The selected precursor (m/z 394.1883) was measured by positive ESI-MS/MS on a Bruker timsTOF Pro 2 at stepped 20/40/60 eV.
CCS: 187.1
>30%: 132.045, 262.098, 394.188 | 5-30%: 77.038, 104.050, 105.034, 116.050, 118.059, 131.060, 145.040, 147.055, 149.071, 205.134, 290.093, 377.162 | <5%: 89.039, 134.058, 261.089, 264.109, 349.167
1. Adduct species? [M+H]+
2. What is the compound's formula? C21H23N5O3
3. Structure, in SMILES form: NC(=O)c1ccccc1NCc1nc(-c2cccc(CN3CCOCC3)c2)no1
